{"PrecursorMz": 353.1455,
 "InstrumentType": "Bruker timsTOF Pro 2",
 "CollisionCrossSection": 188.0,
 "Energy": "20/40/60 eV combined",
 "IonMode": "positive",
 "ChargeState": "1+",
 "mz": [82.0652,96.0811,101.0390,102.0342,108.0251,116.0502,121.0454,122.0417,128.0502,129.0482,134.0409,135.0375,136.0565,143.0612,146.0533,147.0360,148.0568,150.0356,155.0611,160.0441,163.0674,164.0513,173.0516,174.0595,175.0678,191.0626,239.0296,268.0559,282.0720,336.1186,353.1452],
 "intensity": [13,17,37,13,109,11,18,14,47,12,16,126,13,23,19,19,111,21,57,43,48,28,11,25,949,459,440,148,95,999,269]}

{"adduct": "[M+H]+", "neutral_mass": "352.1369", "precursor_ion": "C16H22FN4O2S+", "fragments": "336.1186 C16H19FN3O2S+, 282.0720 C12H13FN3O2S+, 268.0559 C11H11FN3O2S+, 239.0296 C10H8FN2O2S+, 175.0678 C10H8FN2+", "neutral_losses": "H3N (ammonia) to 336.1186", "formula": "C16H21FN4O2S", "rdbe": "8", "groups": "primary amine, sulfonamide, benzene ring, piperidine, pyrazole, aryl fluoride", "smiles": "Cc1cnn(-c2ccc(S(=O)(=O)N3CCC(N)CC3C)cc2F)c1", "name": "1-[3-fluoro-4-(4-methyl-1H-pyrazol-1-yl)benzenesulfonyl]-2-methylpiperidin-4-amine"}
